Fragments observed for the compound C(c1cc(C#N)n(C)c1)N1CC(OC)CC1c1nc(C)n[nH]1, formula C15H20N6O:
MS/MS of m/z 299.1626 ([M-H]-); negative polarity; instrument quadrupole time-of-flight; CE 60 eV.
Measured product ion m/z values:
78.035   0.145 "C5H4N-"
89.026   0.127 "C6H3N-"
91.030   0.476 "C5H3N2-"
92.049   0.115 "C6H6N-"
95.049   0.554 "C6H7O-"
104.038   0.224 "C6H4N2-"
105.045   0.138 "C6H5N2-"
107.037   0.872 "C4H3N4-"
108.057   0.856 "C5H6N3-"
116.025   0.480 "C6H2N3-"
119.062   0.107 "C7H7N2-"
121.064   0.220
122.072   0.313 "C6H8N3-"
130.042   0.103 "C7H4N3-"
132.057   0.123 "C7H6N3-"
133.051   0.140
134.072   0.266 "C7H8N3-"
136.051   0.134 "C6H6N3O-"
146.060   0.256 "C9H8NO-"
147.066   1.000 "C7H7N4-"
CCS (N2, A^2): 175.2
